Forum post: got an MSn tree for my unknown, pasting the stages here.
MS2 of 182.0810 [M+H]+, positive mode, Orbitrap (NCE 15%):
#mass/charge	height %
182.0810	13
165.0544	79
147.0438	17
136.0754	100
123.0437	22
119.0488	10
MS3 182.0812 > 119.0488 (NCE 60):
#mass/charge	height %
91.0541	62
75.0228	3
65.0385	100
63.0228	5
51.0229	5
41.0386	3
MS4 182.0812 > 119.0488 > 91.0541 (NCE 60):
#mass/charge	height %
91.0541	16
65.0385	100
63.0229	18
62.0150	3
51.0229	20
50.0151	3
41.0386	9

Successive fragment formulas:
C9H12NO3+ -(CH5NO2)-> C8H7O+ -(CO)-> C7H7+
1. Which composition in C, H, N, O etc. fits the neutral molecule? C9H11NO3
2. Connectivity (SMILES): NC(Cc1ccc(O)cc1)C(=O)O
3. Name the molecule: L-tyrosine
4. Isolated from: Caenorhabditis elegans, Vicia faba, Triticum aestivum, Solanum lycopersicum, among others
